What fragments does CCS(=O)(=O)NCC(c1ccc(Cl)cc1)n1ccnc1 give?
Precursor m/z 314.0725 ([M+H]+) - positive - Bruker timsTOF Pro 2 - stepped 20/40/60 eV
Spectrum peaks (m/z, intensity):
above 30% of base peak	69.0455 [C3H5N2+],117.0578 [C8H7N+],118.0651 [C8H8N+],119.0734 [C8H9N+],152.0267 [C8H7ClN+],153.0341,154.0420 [C8H9ClN+],246.0355 [C10H13ClNO2S+]
5-30%	91.0547 [C7H7+],182.0745,314.0730 [C13H17ClN3O2S+]
below 5%	89.0395 [C7H5+],90.0469 [C7H6+],104.0497,116.0499 [C8H6N+],125.0159 [C7H6Cl+],132.0812,147.1050,168.0222 [C6H6N3OS+]
CCS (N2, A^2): 171.2
